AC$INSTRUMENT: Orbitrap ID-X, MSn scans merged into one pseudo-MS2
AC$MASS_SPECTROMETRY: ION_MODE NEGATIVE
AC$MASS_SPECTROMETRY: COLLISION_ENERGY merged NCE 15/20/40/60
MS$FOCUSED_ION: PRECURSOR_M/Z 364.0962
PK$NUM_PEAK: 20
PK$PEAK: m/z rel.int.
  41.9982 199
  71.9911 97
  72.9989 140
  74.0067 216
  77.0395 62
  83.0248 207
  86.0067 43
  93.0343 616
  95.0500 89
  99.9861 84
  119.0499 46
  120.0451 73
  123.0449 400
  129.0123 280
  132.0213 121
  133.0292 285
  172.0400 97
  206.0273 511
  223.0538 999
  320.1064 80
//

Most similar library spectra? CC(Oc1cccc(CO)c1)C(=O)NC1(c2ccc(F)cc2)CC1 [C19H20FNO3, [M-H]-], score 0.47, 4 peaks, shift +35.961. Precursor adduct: [M-H]-. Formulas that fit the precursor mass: C14H21FNO7P (-1.3 ppm), C16H19N3O5S (-2.9 ppm), C20H19N3S2 (+3.9 ppm); 53 CHNOPSFCl formulas within 5 ppm. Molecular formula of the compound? C16H19N3O5S. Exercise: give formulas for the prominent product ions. 223.0538 C10H11N2O2S-; 206.0273 C10H8NO2S-; 133.0292 C8H5O2-; 129.0123 C4H5N2OS-; 93.0343 C6H5O-; 83.0248 C3H3N2O-; 74.0067 C2H4NS-; 41.9982 CNO-. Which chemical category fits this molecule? Beta lactams. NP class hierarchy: Amino acids and Peptides / β-lactams / Penicillins. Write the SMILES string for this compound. CC1(C)SC2C(NC(=O)C(N)c3ccc(O)cc3)C(=O)N2C1C(=O)O. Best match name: amoxicillin. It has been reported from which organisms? Podophyllum peltatum, Arundo donax.
